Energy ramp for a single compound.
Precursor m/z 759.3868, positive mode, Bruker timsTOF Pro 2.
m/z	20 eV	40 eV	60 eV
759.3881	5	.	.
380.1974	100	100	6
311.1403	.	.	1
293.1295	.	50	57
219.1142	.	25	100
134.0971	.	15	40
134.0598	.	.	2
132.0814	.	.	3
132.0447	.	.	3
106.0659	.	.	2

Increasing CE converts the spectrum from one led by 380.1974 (C22H26N3O3+) to one led by 219.1142 (C12H15N2O2+).
adduct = [2M+H]+
fragments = 380.1974 C22H26N3O3+, 293.1295 C18H17N2O2+, 219.1142 C12H15N2O2+, 134.0971 C9H12N+
formula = C22H25N3O3
name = 1-(2-methyl-2,3-dihydro-1H-indol-1-yl)-2-{[3-(morpholine-4-carbonyl)phenyl]amino}ethan-1-one
smiles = CC1Cc2ccccc2N1C(=O)CNc1cccc(C(=O)N2CCOCC2)c1
